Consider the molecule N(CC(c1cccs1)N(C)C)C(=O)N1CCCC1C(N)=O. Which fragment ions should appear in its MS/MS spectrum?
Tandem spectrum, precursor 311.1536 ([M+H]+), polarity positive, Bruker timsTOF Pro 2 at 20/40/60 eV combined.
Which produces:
(70.0667 42), (113.0719 86), (141.0668 84), (221.0755 24), (223.0907 100), (249.0700 55), (266.0968 93), (311.1549 28)
